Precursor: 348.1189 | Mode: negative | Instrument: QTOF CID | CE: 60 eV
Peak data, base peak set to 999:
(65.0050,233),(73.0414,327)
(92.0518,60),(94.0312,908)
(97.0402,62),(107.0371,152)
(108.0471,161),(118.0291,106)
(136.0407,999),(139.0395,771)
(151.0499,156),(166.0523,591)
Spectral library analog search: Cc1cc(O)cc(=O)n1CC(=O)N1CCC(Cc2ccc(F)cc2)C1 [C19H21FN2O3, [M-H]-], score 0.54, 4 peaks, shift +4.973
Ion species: [M-H]-
What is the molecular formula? C16H19N3O6
Report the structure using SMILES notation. COC(=O)c1cc(CNC(=O)CNC(=O)NCc2ccco2)oc1C
